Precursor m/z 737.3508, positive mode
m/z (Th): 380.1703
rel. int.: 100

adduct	[2M+Na]+
formula	C18H23N5O3
fragments	380.1703 C18H23N5NaO3+
instrument	Bruker timsTOF Pro 2
collision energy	20 eV
ccs	256.5
